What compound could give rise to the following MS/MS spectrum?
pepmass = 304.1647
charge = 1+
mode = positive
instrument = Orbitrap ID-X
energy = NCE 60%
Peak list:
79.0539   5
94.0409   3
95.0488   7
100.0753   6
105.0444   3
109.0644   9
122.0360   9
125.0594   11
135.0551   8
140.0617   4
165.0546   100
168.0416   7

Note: [M+H]+ assumed; M = 304.1647 - 1.0073 = 303.1574 Da.
A 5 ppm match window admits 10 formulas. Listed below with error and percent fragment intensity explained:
C10H22N7O2P +0.5 ppm, 38%
C14H23F2N3S -2.1 ppm, 65%
C16H21N3O3 -2.9 ppm, 96%
C8H23ClFN7O2 -3.8 ppm, 60%
Result: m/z 125.0594 explained (C7H9O2+, C16H21N3O3); not explained (C14H23F2N3S).
Best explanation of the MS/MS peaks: C16H21N3O3 (-2.9 ppm, RDBE 8).
What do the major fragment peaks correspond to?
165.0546 C9H9O3+, loss of C7H13N3
135.0551 C7H7N2O+, loss of C9H15NO2
125.0594 C7H9O2+, loss of C9H13N3O
109.0644 C7H9O+, loss of C9H13N3O2
105.0444 C6H5N2+, loss of C10H17NO3
95.0488 C6H7O+, loss of C10H15N3O2
79.0539 C6H7+, loss of C10H15N3O3
This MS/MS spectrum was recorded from c1c(C)nn(C(C)C)c1NC(=O)c1cc(OC)ccc1OC, which has the formula C16H21N3O3.
